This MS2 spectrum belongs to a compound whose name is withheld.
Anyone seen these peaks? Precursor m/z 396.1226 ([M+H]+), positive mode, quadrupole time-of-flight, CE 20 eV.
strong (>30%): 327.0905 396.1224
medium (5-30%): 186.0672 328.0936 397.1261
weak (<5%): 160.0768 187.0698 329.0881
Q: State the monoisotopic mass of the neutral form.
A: 395.1149
Q: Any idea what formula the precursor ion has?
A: C20H19ClN5O2+
Q: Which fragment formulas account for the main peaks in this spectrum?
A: 327.0905 C18H16ClN2O2+
Q: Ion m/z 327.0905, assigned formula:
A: C18H16ClN2O2+
Q: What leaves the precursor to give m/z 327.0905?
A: C2H3N3
Q: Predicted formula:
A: C20H18ClN5O2
Q: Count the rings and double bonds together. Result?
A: 14
Q: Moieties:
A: amide, lactam, benzene ring, aryl chloride
Q: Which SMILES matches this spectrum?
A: O=C(NC1CCN(c2ccc(Cl)cc2)C1=O)c1ccccc1Cn1cncn1
